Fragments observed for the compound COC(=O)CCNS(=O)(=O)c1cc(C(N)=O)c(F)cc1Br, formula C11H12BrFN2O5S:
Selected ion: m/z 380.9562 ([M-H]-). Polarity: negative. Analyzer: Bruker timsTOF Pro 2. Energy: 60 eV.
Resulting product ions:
77.9655 24 NO2S-
78.9192 999 Br-
94.9818 57
135.0252 26
136.0408 57
251.9121 69
Ion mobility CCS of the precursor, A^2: 169.5
